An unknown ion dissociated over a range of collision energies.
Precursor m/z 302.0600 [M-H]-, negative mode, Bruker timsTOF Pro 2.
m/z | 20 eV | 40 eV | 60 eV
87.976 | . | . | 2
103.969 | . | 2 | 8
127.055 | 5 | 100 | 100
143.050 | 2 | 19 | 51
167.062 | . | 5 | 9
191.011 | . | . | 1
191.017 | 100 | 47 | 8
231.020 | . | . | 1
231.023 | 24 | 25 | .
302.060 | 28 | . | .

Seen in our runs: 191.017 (C10H7O2S-) tops the low-energy scan, 127.055 (C10H7-) tops the high-energy scan.
Q: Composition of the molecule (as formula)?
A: C14H13N3O3S
Q: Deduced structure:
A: CCc1nc(NS(=O)(=O)c2ccc3ccccc3c2)no1
